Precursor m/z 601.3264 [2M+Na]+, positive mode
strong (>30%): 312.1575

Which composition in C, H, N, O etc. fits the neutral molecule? C17H23NO3
Instrument: Bruker timsTOF Pro 2
Collision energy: 20 eV
Collision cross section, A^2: 252.5
